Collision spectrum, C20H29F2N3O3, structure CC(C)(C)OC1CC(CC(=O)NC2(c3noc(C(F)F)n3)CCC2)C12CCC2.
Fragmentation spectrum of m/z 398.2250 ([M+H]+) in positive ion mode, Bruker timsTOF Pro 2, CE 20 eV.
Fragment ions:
* 79.0545   3 (C6H7+)
* 93.0702   3 (C7H9+)
* 107.0857   6 (C8H11+)
* 125.0964   5 (C8H13O+)
* 135.0809   11 (C9H11O+)
* 153.0915   10 (C9H13O2+)
* 173.0523   2 (C7H7F2N2O+)
* 190.0796   100 (C7H10F2N3O+)
* 204.1393   3
* 324.1527   22 (C16H20F2N3O2+)
* 342.1635   21 (C16H22F2N3O3+)
* 398.2266   19 (C20H30F2N3O3+)
